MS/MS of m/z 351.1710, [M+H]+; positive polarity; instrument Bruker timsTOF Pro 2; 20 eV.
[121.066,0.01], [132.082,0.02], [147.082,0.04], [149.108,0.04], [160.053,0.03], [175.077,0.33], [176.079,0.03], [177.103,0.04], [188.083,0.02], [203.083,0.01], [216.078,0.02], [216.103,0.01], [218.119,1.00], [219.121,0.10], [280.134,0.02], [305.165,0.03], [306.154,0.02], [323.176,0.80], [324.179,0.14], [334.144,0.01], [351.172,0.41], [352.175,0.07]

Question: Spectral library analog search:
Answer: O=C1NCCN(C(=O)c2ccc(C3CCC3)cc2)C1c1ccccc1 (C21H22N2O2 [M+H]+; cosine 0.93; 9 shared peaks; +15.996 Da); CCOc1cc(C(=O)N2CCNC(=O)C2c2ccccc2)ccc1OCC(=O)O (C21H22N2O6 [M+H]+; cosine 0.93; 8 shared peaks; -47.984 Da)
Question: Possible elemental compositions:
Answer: C21H22N2O3 (+1.9 ppm), C10H25ClF2N6O3 (-2.1 ppm), C19H24F2N2S (+2.6 ppm), C17H26F3O2P (+4.2 ppm), C17H28ClFO4 (-6.5 ppm); 55 CHNOPSFCl formulas within 10 ppm
Question: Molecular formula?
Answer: C21H22N2O3
Question: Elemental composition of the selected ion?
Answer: C21H23N2O3+
Question: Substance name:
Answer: rac-4-[(1R,2R)-2-(4-methoxyphenyl)cyclopropanecarbonyl]-3-phenylpiperazin-2-one
Question: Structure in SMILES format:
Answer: COc1ccc(C2CC2C(=O)N2CCNC(=O)C2c2ccccc2)cc1
